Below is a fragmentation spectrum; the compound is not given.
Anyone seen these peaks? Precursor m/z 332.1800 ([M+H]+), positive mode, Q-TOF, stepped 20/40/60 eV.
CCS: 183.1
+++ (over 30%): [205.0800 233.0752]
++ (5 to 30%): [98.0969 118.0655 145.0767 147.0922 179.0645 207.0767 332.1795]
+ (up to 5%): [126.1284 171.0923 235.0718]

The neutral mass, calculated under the [M+H]+ assumption, is 332.1800 - 1.0073 = 331.1727 Da.
Formula: C18H25N3OS, +2.7 ppm, RDBE 8 (one of 35 candidates at 10 ppm).
Here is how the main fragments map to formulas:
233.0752 C12H13N2OS+, loss of C6H13N
205.0800 C11H13N2S+, loss of C7H13NO
179.0645 C9H11N2S+, loss of C9H15NO
147.0922 C9H11N2+, loss of C9H15NOS
145.0767 C9H9N2+, loss of C9H17NOS
118.0655 C8H8N+, loss of C10H18N2OS
98.0969 C6H12N+, loss of C12H14N2OS
This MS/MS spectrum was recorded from N#Cc1c(SC(C)C(=O)N2CCCCCC2)nc(C)c(C)c1C, which has the formula C18H25N3OS.
